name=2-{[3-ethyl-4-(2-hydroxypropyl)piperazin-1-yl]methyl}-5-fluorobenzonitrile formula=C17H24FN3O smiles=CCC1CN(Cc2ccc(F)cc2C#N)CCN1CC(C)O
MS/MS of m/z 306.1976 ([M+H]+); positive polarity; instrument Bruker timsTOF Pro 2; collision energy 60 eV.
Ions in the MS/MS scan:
MAJOR (>30%): [134.0408]
MODERATE (5-30%): [83.0608,84.0685,84.0810,98.0841,98.0966,107.0296,125.1079,127.1236]
MINOR (<5%): [72.0810,85.0762,96.0815,97.0762,108.0245,143.1186,148.0564]
